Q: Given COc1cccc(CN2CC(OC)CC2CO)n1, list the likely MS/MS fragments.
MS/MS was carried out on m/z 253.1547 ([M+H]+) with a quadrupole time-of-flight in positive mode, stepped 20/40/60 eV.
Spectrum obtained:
Dominant (30-100%): 253.1554
Intermediate (5-30%): 77.0394 / 122.0608 / 203.1188 / 221.1292 / 235.1450
Minor (0-5%): 92.0504 / 94.0659 / 107.0372 / 110.0610 / 124.0763 / 144.1027
Ion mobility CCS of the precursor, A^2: 153.1
